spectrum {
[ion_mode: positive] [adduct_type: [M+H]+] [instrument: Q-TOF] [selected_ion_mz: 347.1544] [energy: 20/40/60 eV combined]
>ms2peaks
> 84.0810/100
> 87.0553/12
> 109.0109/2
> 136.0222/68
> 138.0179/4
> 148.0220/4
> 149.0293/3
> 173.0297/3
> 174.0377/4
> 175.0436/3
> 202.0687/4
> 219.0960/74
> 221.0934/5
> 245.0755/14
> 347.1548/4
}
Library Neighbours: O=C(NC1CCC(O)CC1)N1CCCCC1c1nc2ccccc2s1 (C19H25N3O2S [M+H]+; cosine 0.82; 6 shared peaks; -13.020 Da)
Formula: C17H22N4O2S
Groups: amide, urea, benzene ring, piperidine, thiazole
Smiles: CC(=O)NCCNC(=O)N1CCCCC1c1nc2ccccc2s1
